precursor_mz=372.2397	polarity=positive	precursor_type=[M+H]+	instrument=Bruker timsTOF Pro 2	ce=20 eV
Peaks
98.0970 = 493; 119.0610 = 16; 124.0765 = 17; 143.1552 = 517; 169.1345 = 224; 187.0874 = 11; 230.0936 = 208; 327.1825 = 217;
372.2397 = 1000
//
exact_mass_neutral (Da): 371.2321. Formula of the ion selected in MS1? C20H30N5O2+. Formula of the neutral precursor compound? C20H29N5O2. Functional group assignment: tertiary amine, urea, benzene ring, piperidine. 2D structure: CC(CNC(=O)N1CCC(CN(C)C)CC1)c1nc(-c2ccccc2)no1.
